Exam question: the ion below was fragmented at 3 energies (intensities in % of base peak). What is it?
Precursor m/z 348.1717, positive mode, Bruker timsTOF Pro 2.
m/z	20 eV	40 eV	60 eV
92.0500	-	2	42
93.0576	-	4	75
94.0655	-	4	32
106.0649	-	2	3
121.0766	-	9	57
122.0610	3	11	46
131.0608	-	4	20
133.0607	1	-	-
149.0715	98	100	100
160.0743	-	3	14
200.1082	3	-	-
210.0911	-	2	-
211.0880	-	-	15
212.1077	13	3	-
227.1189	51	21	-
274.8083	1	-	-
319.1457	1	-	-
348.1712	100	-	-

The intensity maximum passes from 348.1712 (C21H22N3O2+) at low energy to 149.0715 (C8H9N2O+) at high energy.
{"adduct": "[M+H]+", "formula": "C21H21N3O2", "smiles": "Cc1ccc(C(=O)N2CC=C(c3c[nH]c4ccc(OC)cc34)CC2)cn1"}
